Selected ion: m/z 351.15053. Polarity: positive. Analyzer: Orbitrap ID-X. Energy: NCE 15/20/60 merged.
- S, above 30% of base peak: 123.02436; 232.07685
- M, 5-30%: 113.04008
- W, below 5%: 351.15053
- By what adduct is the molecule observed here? [M+H]+
- State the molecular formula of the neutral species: C21H19FN2O2
- Which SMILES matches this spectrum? c1ccc(C(CNC(=O)c2cccc(F)c2)N2CCc3ccccc32)o1
